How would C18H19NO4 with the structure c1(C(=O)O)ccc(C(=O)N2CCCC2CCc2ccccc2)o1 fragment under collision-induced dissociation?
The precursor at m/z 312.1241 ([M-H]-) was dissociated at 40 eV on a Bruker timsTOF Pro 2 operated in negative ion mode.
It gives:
strong (>30%): 95.013 97.029 109.016 110.024 123.033 136.041 155.086 200.109 224.144 268.134
medium (5-30%): 92.051 194.097
CCS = 178.2
